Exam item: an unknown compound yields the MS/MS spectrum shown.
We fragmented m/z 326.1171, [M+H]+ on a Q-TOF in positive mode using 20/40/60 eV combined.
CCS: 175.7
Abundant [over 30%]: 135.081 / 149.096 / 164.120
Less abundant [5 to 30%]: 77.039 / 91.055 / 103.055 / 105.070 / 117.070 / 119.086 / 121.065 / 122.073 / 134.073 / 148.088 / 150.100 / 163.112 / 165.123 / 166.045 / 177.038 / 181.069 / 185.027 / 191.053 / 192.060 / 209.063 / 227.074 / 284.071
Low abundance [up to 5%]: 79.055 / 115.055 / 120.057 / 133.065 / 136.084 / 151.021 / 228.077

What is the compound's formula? C14H19N3O4S. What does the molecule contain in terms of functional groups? methoxy, aniline nitrogen, sulfonamide, benzene ring. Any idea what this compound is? 4-methoxy-5-methyl-N-(4-methyl-1,2,5-oxadiazol-3-yl)-2-(propan-2-yl)benzene-1-sulfonamide. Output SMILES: COc1cc(C(C)C)c(S(=O)(=O)Nc2nonc2C)cc1C.
